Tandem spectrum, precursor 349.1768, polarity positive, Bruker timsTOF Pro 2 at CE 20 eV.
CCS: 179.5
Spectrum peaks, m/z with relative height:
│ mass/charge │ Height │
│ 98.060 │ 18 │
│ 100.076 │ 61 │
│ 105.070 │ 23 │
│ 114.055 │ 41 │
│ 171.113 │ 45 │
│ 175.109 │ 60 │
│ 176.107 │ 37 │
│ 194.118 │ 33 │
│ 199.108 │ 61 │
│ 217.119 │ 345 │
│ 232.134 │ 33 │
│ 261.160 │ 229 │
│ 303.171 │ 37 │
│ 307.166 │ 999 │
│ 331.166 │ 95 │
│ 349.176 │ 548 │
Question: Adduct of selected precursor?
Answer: [M+H]+
Question: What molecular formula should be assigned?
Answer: C18H24N2O5
Question: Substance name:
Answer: 2-[N-({4-[2-(2-methylphenyl)acetyl]morpholin-2-yl}methyl)acetamido]acetic acid
Question: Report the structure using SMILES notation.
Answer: CC(=O)N(CC(=O)O)CC1CN(C(=O)Cc2ccccc2C)CCO1
